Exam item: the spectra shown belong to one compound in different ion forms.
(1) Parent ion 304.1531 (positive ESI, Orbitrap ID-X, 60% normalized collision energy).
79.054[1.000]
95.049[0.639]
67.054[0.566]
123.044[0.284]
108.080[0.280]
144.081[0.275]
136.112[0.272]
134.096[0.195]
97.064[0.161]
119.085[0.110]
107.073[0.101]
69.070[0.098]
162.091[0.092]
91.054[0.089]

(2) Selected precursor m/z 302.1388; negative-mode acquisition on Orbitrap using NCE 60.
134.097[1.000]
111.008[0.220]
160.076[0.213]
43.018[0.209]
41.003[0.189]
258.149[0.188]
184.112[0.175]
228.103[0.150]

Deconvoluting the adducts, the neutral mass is 303.1458 from 304.1531 as [M+H]+, 303.1461 from 302.1388 as [M-H]-.
FORMULA	C17H21NO4
FRAGMENTS	from the [M+H]+ precursor, 123.044 C7H7O2+; 108.080 C7H10N+; 95.049 C6H7O+; 79.054 C6H7+; 67.054 C5H7+
SMILES	c1cc(C)c(NC(=O)C2C3CCC(O3)C2C(=O)O)c(CC)c1
